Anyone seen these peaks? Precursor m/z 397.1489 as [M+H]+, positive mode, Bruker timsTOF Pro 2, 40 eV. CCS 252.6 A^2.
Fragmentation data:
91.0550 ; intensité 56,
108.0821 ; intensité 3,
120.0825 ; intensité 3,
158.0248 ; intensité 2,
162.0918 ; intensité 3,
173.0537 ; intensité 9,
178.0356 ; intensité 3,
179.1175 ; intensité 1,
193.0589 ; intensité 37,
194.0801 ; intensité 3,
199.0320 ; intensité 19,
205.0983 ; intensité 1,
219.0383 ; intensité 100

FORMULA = C18H19F3N4O3
SMILES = COc1cc(C(F)(F)F)ncc1NC(=O)NCCC(=O)NCc1ccccc1
